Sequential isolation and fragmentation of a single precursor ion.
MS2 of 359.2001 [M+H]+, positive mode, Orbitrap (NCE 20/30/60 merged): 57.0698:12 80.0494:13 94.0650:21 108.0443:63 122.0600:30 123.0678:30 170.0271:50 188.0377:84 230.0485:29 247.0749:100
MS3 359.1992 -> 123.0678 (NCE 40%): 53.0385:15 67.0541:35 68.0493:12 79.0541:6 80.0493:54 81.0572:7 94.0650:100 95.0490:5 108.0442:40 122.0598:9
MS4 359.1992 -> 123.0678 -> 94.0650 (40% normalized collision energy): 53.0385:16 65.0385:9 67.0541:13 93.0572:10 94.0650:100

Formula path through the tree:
C17H31N2O4S+ -(C10H22NO3S)-> C7H9NO+ -(CHO)-> C6H8N+
Q: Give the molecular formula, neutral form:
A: C17H30N2O4S
Q: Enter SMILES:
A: CC(=O)N1CC2(C1)C(C(=O)NC(C)(C)CC(C)(C)C)CCS2(=O)=O
